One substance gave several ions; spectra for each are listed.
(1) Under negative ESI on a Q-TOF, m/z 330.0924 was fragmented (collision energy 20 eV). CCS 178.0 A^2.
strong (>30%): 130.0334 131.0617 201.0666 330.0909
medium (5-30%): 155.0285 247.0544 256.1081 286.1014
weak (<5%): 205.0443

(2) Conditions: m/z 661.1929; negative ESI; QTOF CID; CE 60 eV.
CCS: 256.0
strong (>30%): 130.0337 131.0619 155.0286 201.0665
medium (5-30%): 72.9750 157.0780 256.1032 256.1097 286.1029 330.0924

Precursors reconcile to 331.0997 from 330.0924 as [M-H]-; 331.1001 from 661.1929 as [2M-H]-.
formula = C16H17N3O3S
fragments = from the [M-H]- precursor, 286.1014 C15H16N3OS-; 247.0544 C12H11N2O2S-; 201.0666 C11H9N2O2-; 130.0334 C5H8NOS-
smiles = Cc1ccccc1-n1c(SCC(=O)NC2CC2)nc(O)cc1=O
